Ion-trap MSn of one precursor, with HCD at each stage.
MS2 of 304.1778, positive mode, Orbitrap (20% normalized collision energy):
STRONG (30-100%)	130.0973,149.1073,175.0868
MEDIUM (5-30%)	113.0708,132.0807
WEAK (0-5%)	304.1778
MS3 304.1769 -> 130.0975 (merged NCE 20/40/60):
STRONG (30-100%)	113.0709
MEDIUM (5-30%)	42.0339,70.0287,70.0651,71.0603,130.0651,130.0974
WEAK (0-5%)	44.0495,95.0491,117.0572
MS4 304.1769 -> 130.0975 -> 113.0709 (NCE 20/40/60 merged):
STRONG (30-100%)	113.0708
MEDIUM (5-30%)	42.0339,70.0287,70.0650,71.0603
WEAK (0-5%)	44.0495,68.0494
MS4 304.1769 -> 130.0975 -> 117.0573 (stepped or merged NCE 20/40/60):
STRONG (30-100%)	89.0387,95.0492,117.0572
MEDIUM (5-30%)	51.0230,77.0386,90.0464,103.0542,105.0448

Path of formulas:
C15H22N5O2+ -(C10H10N2O)-> C5H12N3O+ -(H3N)-> C5H9N2O+
{"adduct": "[M+H]+", "formula": "C15H21N5O2", "smiles": "O=C(NCCN1CCNC1=O)NC1CCCc2cccnc21"}
